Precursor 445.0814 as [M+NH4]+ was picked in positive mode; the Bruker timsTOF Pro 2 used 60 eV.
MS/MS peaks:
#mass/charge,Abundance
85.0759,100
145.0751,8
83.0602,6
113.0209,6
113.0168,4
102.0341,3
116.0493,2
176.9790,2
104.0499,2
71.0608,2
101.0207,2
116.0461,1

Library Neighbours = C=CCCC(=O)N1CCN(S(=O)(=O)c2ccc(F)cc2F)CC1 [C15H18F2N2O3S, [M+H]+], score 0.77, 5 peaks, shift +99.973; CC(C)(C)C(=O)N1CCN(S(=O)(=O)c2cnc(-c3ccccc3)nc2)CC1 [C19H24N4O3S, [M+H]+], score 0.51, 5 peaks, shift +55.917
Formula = C17H15F2N3O4S2
Smiles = N#Cc1ccccc1S(=O)(=O)N1CCN(S(=O)(=O)c2cc(F)ccc2F)CC1
